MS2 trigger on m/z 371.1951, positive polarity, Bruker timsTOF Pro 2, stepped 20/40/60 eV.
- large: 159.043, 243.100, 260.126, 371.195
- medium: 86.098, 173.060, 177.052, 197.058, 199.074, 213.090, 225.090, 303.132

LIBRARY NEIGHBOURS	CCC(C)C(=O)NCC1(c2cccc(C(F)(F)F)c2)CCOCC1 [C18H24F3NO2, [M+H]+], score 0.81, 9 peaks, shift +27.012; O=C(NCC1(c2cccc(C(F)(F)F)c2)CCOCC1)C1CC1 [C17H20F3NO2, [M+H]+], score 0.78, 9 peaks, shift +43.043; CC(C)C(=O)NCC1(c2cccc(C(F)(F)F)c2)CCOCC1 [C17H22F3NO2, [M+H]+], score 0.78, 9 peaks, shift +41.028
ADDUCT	[M+H]+
FORMULA	C19H25F3N2O2
FRAGMENTS	260.126 C13H17F3NO+; 243.100 C13H14F3O+; 199.074 C11H10F3+; 197.058 C11H8F3+; 159.043 C8H6F3+
SMILES	CC(NC(=O)NCC1(c2cccc(C(F)(F)F)c2)CCOCC1)C1CC1
